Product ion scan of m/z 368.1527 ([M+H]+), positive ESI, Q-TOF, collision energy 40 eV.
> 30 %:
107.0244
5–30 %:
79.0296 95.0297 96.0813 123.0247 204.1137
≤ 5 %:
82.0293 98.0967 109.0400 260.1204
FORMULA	C19H18FN5O2
SMILES	O=C(c1cncnc1)N1CCCCCC1c1noc(-c2ccc(F)cc2)n1
NAME	2-[5-(4-fluorophenyl)-1,2,4-oxadiazol-3-yl]-1-(pyrimidine-5-carbonyl)azepane
